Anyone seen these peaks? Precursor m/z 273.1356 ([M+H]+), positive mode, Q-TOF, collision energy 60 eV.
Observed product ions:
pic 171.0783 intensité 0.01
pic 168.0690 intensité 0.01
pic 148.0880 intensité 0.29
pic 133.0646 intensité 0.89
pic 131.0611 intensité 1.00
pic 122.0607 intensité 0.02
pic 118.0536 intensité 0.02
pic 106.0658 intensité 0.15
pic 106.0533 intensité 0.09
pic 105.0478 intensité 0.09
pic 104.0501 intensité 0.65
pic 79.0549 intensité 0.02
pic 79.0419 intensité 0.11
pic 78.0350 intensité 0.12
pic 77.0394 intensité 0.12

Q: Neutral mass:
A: 272.1273
Q: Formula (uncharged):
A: C14H16N4O2
Q: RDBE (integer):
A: 9
Q: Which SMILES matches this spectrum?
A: CCc1cccnc1-c1noc(C2CN(C(C)=O)C2)n1
